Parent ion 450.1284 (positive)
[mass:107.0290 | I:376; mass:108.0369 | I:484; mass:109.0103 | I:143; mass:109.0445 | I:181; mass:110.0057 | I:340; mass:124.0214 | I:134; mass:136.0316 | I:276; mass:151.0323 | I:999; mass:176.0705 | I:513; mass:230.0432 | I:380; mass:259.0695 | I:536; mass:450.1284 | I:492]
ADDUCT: [M+H]+
CANDIDATE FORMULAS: C24H20FN3O3S (+0.4 ppm), C14H18F3N9O3S (+1.3 ppm), C15H20F5N3O7 (-2.3 ppm), C11H22ClF6N7OS (+2.7 ppm), C15H26ClF6NO3S (-3.3 ppm); 137 CHNOPSFCl formulas within 5 ppm
FORMULA: C24H20FN3O3S
FRAGMENTS: 259.0695 C14H12FN2S+; 176.0705 C10H10NO2+; 151.0323 C7H7N2S+
DIAGNOSTIC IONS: 109.0445 = fluorobenzyl
CLASS: Isoquinolones and derivatives
SMILES: O=C1NCCc2c(OCC(=O)N3N=C(c4cccs4)CC3c3ccc(F)cc3)cccc21
INSTRUMENT: Orbitrap ID-X, MSn scans merged into one pseudo-MS2
COLLISION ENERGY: NCE 20/40/45/60 merged
